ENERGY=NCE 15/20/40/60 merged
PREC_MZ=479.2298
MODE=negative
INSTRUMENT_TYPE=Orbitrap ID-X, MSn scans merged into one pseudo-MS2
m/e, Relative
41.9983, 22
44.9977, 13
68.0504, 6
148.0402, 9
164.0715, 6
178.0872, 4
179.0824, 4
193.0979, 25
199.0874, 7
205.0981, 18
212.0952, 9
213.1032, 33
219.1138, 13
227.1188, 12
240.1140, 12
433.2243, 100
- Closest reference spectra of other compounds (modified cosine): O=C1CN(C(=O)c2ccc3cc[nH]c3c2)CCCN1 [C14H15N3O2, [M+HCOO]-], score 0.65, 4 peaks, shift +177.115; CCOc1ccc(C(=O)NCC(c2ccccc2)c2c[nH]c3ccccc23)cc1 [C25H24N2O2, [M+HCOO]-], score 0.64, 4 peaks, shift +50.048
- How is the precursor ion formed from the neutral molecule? [M+HCOO]-
- Mass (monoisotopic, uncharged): 434.2318
- What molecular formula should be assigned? C25H30N4O3
- Which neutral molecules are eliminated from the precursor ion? CH2O2 (formic acid from the adduct) to 433.2243
- Total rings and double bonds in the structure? 13
- Ontology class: Organic acids and derivatives / Carboxylic acids and derivatives
- Functional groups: amide; lactam; methoxy; tertiary amine; benzene ring; piperidine
- Annotated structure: COc1cccc(CNC(=O)CN2CCC3(CC2)N=C(c2ccc(C)c(C)c2)C(=O)N3)c1
